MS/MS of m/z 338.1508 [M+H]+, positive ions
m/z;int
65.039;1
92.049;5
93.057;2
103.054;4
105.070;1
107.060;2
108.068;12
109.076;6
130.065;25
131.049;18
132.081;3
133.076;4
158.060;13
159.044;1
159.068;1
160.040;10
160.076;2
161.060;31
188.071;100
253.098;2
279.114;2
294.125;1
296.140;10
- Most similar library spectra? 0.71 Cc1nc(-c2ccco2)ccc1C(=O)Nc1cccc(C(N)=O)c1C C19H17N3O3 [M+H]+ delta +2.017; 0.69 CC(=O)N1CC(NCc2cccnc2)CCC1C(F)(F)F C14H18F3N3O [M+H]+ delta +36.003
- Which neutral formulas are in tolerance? C13H24ClF4NO2 (+1.0 ppm), C19H19N3O3 (+2.6 ppm), C17H16FN7 (-4.7 ppm); 28 CHNOPSFCl formulas within 5 ppm
- Deduce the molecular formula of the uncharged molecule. C19H19N3O3
- Determine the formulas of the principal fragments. 188.071 C11H10NO2+, 161.060 C10H9O2+, 158.060 C10H8NO+, 131.049 C9H7O+, 130.065 C9H8N+
- Structure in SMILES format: CC(=O)N1N=C(c2ccc(N)cc2)c2cc3c(cc2CC1C)OCO3
- Identity: Talampanel
- Instrument: Orbitrap ID-X
- Energy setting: NCE 60%
